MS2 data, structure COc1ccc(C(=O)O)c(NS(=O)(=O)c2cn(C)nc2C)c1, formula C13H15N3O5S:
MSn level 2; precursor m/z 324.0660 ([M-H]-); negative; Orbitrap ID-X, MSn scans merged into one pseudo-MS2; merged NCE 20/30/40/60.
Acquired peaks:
95.0615:7 128.0381:3 145.0408:3 156.0330:6 159.0234:5 159.0564:4 174.0799:4 200.0830:12 201.0906:9 265.0524:3 280.0758:100 324.0659:34
